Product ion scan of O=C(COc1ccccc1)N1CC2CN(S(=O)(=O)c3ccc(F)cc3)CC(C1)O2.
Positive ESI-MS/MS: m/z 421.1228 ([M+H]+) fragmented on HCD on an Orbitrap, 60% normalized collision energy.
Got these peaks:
299.086 4; 287.086 5; 202.033 8; 169.097 4; 158.991 12
140.094 39; 128.094 8; 127.086 21; 111.091 13; 107.049 42
105.044 13; 97.052 13; 96.044 6; 95.049 27; 84.044 5
79.054 28; 77.038 6; 68.049 9; 58.065 100; 44.049 9
